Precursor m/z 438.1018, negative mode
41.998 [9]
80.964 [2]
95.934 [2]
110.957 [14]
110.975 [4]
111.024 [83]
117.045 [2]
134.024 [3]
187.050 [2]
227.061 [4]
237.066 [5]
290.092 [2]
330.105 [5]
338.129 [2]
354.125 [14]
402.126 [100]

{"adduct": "[M+Cl]-", "formula": "C23H18FN3O3", "fragments": "402.126 C23H17FN3O3-, 354.125 C22H16N3O2-, 41.998 CNO-", "rdbe": "16", "smiles": "CC(Oc1ccccc1F)C(=O)Nc1ccc(-c2nc(-c3ccccc3)no2)cc1", "name": "2-(2-fluorophenoxy)-N-[4-(3-phenyl-1,2,4-oxadiazol-5-yl)phenyl]propanamide", "instrument": "Orbitrap ID-X", "collision_energy": "NCE 15/20/60 merged"}
